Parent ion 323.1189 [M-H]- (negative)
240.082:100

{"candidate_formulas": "C14H20N4O3S (+1.7 ppm), C11H21FN4O4S (-1.8 ppm), C13H22ClFN2O4 (+3.0 ppm), C12H22FN2O5P (+3.5 ppm), C20H21O2P (-5.4 ppm); 48 CHNOPSFCl formulas within 10 ppm", "formula": "C14H20N4O3S", "smiles": "NS(=O)(=O)c1ccccc1N1CCN(C(=O)NC2CC2)CC1", "name": "N-cyclopropyl-4-(2-sulfamoylphenyl)piperazine-1-carboxamide", "instrument": "Bruker timsTOF Pro 2", "collision_energy": "20 eV", "ccs": "173.4"}
